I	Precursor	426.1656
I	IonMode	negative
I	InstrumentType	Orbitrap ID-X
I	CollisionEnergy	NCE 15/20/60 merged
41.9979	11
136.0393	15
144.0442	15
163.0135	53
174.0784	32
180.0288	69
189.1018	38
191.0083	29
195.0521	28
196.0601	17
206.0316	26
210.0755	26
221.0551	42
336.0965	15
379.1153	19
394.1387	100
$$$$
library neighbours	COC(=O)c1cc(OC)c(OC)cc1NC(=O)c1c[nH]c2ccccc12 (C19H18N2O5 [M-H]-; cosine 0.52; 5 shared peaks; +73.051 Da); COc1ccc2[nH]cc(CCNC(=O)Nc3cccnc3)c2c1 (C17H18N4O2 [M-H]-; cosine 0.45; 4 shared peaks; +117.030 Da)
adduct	[M-H]-
neutral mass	427.1743
formula	C22H25N3O6
fragments	394.1387 C21H20N3O5-, 221.0551 C10H9N2O4-, 189.1018 C11H13N2O-
class	Benzenoids > Benzene and substituted derivatives > Benzoic acids and derivatives
smiles	COC(=O)c1cc(OC)c(OC)cc1NC(=O)NCCc1c[nH]c2ccc(OC)cc12
